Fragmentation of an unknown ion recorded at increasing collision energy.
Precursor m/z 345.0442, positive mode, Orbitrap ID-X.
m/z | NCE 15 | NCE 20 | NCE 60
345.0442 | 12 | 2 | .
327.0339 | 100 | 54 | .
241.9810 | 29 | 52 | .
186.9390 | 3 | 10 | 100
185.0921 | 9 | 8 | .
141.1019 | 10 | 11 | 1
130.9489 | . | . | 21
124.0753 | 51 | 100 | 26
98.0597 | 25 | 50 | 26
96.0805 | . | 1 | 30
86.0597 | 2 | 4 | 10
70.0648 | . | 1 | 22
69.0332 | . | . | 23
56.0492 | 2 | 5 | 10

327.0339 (C13H16BrN2O3+) rules the low-energy spectrum, and 186.9390 (C6H4BrO2+) rules the high-energy one.
adduct	[M+H]+
fragments	327.0339 C13H16BrN2O3+; 241.9810 C9H9BrNO2+; 186.9390 C6H4BrO2+; 141.1019 C7H13N2O+; 130.9489 C4H4Br+; 124.0753 C7H10NO+; 98.0597 C5H8NO+; 96.0805 C6H10N+
formula	C13H17BrN2O4
smiles	Cc1cc(C(=O)NCC(O)CN2CCCC2=O)oc1Br
